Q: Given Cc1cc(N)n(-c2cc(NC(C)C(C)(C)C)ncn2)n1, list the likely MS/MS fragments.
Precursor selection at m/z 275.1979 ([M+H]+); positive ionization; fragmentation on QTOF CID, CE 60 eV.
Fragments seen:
| m/z | rel. int. |
|---|---|
| 98.072 | 999 |
| 83.049 | 947 |
| 110.059 | 612 |
| 147.067 | 283 |
| 81.045 | 207 |
| 120.056 | 143 |
| 123.067 | 138 |
| 108.056 | 122 |
| 96.056 | 117 |
| 82.053 | 115 |
| 106.041 | 58 |
| 119.061 | 58 |
CCS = 171.3
